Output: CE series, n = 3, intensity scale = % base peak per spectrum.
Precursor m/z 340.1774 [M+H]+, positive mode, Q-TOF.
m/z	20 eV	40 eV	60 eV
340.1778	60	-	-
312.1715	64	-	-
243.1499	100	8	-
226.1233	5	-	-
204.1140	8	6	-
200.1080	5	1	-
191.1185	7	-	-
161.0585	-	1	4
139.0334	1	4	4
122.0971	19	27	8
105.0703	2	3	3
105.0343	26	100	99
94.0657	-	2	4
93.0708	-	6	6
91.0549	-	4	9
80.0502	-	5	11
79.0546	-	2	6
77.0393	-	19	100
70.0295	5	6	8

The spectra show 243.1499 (C15H19N2O+) as the strongest signal at low energy, with 77.0393 (C6H5+) taking its place at high energy.
1. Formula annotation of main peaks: 243.1499 C15H19N2O+, 122.0971 C8H12N+, 105.0343 C7H5O+, 80.0502 C5H6N+, 77.0393 C6H5+
2. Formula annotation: C18H21N5O2
3. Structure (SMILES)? O=C(c1ccccc1)N1CCC2(CCN(C(=O)c3c[nH]nn3)CC2)C1
4. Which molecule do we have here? 2-benzoyl-8-(1H-1,2,3-triazole-4-carbonyl)-2,8-diazaspiro[4.5]decane
